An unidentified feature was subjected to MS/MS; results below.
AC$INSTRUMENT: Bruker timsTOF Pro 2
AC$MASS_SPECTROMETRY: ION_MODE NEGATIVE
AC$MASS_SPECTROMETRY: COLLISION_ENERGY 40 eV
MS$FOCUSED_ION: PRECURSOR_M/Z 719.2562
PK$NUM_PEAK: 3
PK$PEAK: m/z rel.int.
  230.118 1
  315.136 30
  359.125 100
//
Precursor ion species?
[2M-H]-
Which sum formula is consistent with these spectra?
C18H20N2O6
In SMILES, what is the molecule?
COc1cc2c(cc1OC)C(CC(=O)O)N(C(=O)c1cc(C)no1)CC2
